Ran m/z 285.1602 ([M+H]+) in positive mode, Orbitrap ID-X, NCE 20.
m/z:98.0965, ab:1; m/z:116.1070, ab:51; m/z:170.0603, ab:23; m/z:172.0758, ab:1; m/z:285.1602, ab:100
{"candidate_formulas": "C17H20N2O2 (+1.6 ppm), C14H21FN2O3 (-2.5 ppm), C12H21ClN6 (+4.6 ppm); 14 CHNOPSFCl formulas within 5 ppm", "formula": "C17H20N2O2", "smiles": "C(=O)(c1cnc2ccccc2c1C)N1CCCCC1CO"}
